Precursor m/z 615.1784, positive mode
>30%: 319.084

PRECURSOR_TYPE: [2M+Na]+. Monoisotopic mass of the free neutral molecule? 296.0943. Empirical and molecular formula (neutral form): C12H16N4O3S. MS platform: Bruker timsTOF Pro 2. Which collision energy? 20 eV. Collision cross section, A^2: 222.9.
